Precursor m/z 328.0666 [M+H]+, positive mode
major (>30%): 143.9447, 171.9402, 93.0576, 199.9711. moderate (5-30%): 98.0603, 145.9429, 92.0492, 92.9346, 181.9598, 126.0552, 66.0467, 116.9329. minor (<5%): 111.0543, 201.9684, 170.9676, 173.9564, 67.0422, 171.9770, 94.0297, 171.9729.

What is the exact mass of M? 327.0582
Assigned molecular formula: C13H18BrN3O2
Key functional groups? amide; secondary amine; morpholine; pyrrolidine; aryl bromide
Molecular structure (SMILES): CCn1cc(Br)cc1C(=O)N1CCOC2CNCC21
What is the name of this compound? 2-[(4aR,7aS)-octahydropyrrolo[3,4-b][1,4]oxazine-4-carbonyl]-4-bromo-1-ethyl-1H-pyrrole
MS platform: Bruker timsTOF Pro 2
Collision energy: 60 eV
CCS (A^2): 169.3
